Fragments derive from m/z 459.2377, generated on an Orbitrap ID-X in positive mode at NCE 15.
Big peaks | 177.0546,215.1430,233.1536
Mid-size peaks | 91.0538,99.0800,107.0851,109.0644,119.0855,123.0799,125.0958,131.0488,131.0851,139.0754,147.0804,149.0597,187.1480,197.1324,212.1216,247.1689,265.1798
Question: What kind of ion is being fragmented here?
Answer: [M+H]+
Question: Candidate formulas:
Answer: C26H34O7 (-0.1 ppm), C17H36FN4O7P (-0.3 ppm), C25H32F2N4S (-2.5 ppm), C23H26N10O (+2.9 ppm), C14H29F3N10O4 (-4.6 ppm); 73 CHNOPSFCl formulas within 5 ppm
Question: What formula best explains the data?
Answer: C26H34O7
Question: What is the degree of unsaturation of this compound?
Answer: 10
Question: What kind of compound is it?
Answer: Fatty Acyls / Fatty acids and conjugates
Question: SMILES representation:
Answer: COC1C(OC(=O)C=CC=CC=CC=CC(=O)O)CCC2(CO2)C1C1(C)OC1CC=C(C)C
Question: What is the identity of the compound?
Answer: fumagillin
Question: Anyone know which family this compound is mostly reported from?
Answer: Trichocomaceae
